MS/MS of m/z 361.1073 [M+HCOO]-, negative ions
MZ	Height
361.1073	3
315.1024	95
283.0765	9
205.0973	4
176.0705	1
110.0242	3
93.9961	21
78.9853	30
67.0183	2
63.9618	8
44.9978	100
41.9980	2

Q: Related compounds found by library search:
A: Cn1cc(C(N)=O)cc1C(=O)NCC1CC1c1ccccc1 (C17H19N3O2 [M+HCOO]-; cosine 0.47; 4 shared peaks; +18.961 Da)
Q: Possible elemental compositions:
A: C13H20N2O5S (-0.6 ppm), C8H21ClN6O3S (+2.1 ppm), C14H16N6OS (-4.8 ppm); 29 CHNOPSFCl formulas within 5 ppm
Q: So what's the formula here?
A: C13H20N2O5S
Q: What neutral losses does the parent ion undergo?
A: CH2O2 (formic acid from the adduct) to 315.1024
Q: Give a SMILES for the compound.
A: COC1(CNC(=O)c2ccoc2)CCN(S(C)(=O)=O)CC1
Q: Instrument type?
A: Orbitrap ID-X
Q: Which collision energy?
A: stepped or merged NCE 15/20/60
